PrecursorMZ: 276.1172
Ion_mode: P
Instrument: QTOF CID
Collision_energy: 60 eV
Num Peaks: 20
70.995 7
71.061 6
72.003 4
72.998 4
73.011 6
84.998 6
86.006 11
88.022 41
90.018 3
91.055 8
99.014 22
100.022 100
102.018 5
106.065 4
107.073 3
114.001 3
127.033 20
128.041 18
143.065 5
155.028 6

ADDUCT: [M+H]+
FRAGMENTS: 128.041 C5H8N2S+, 127.033 C5H7N2S+, 100.022 C4H6NS+, 99.014 C4H5NS+, 91.055 C7H7+
FORMULA: C14H17N3OS
SMILES: Cc1cccc(NC(=O)c2sc(N(C)C)nc2C)c1
